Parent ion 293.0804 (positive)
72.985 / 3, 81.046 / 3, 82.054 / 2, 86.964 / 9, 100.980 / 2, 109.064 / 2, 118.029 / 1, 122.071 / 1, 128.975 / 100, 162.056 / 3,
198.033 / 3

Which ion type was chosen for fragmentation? [M+H]+. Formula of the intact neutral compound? C13H13ClN4O2. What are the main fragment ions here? 128.975 C5H2ClO2+, 81.046 C4H5N2+, 72.985 C3H2Cl+. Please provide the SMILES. O=C(c1ccoc1Cl)N1CCN(c2cnccn2)CC1. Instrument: Bruker timsTOF Pro 2. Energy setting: 40 eV. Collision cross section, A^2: 162.2.
